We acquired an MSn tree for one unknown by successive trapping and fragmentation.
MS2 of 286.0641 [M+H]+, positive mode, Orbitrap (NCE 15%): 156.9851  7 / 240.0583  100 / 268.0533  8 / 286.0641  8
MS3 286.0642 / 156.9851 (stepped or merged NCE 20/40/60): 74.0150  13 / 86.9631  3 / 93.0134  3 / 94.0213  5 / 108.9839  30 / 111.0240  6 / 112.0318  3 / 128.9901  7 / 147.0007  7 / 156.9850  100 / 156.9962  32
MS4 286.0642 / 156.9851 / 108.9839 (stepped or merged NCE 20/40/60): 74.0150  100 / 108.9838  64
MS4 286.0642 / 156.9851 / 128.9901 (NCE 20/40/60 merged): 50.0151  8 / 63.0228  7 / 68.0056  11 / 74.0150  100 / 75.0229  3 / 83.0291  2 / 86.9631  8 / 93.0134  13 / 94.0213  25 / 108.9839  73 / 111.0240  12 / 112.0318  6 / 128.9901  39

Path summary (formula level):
C13H14ClFNO3+, minus C6H11NO2 gives C7H3ClFO+, minus CHFO gives C6H2Cl+
C13H14ClFNO3+, minus C6H11NO2 gives C7H3ClFO+, minus CO gives C6H3ClF+
- Give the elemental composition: C13H13ClFNO3
- Structural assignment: O=C(NC1(C(=O)O)CCCC1)c1cc(Cl)ccc1F
- Assigned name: 1-(5-chloro-2-fluorobenzamido)cyclopentane-1-carboxylic acid
